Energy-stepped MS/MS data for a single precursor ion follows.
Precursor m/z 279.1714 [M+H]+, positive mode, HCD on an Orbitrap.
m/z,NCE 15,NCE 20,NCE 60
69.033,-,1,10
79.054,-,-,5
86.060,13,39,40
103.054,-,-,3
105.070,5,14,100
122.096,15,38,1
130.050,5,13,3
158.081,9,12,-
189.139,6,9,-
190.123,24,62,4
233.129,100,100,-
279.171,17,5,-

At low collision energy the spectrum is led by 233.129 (C13H17N2O2+); at high energy, 105.070 (C8H9+) takes over.
Q: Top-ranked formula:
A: C15H22N2O3
Q: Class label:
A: Amino acids, peptides, and analogues
Q: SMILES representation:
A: CCOC(=O)NCCCC(=O)NCCc1ccccc1
Q: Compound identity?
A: santacruzamate A
